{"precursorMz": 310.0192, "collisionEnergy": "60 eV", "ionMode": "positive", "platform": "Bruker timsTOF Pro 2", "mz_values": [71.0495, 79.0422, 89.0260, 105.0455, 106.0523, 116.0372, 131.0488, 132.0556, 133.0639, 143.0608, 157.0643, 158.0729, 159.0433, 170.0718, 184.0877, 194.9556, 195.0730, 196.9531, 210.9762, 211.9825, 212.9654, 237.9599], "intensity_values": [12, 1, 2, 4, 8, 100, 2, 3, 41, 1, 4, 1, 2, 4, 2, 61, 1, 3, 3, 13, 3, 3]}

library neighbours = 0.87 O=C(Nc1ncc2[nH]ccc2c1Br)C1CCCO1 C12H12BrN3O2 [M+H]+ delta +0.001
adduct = [M+H]+
formula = C12H12BrN3O2
fragments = 211.9825 C7H7BrN3+, 194.9556 C7H4BrN2+, 170.0718 C10H8N3+, 116.0372 C7H4N2+, 71.0495 C4H7O+
rdbe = 8
name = N-{4-bromo-1H-pyrrolo[2,3-b]pyridin-6-yl}oxolane-2-carboxamide
smiles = O=C(Nc1cc(Br)c2cc[nH]c2n1)C1CCCO1
